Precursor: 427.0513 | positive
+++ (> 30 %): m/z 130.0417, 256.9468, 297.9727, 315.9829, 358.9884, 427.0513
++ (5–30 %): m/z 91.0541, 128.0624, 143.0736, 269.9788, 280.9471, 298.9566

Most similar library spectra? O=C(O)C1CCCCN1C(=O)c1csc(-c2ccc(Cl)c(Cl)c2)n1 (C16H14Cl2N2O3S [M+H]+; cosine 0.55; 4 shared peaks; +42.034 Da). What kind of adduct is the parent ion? [M+H]+. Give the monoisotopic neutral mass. 426.0440. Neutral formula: C17H19IN2O3. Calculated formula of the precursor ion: C17H20IN2O3+. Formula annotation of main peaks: 358.9884 C12H12IN2O3+, 315.9829 C11H11INO2+, 297.9727 C11H9INO+. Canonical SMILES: C1(c2cccc(I)c2)NC(=O)NC(C)=C1C(=O)OC1CCCC1. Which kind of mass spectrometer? Orbitrap ID-X. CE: stepped or merged NCE 20/30/60.
